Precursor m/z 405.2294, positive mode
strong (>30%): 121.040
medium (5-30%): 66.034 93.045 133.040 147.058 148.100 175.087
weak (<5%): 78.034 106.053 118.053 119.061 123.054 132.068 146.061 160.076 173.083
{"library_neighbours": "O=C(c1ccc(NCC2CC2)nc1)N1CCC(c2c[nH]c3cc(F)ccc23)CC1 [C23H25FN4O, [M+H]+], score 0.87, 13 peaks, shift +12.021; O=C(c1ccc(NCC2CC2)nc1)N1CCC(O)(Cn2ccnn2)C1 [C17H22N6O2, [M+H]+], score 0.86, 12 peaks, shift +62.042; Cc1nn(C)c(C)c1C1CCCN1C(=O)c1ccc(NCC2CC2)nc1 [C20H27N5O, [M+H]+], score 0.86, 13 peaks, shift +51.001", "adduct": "[M+H]+", "candidate_formulas": "C13H33FN6O5S (+1.0 ppm), C15H30FN8O2P (+1.9 ppm), C24H28N4O2 (+2.2 ppm), C23H32O6 (+5.5 ppm), C17H25FN10O (+6.0 ppm); 78 CHNOPSFCl formulas within 10 ppm", "formula": "C24H28N4O2", "groups": "amide, methoxy, benzene ring, pyridine, indole, piperidine", "smiles": "COc1ccc2[nH]cc(C3CCN(C(=O)c4ccc(NCC5CC5)nc4)CC3)c2c1", "instrument": "Bruker timsTOF Pro 2", "collision_energy": "60 eV", "ccs": "204.9"}
